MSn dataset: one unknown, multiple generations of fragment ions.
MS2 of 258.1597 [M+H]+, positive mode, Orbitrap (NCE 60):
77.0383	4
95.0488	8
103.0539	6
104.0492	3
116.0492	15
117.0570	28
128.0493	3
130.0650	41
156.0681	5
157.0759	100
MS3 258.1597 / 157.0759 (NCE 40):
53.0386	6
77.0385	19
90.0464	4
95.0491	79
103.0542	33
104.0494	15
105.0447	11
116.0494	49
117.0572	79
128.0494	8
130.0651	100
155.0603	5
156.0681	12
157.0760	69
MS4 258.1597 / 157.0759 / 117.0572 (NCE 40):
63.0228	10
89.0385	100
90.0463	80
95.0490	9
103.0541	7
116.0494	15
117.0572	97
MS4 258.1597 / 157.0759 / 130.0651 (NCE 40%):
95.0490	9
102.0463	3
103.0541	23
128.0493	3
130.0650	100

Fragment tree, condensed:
C15H20N3O+, minus C5H11NO gives C10H9N2+, minus C2H2N gives C8H7N+
C15H20N3O+, minus C5H11NO gives C10H9N2+, minus CHN gives C9H8N+
- MolecularFormula: C15H19N3O
- What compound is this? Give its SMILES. OC1CCN(Cc2ccn(-c3ccccc3)n2)CC1
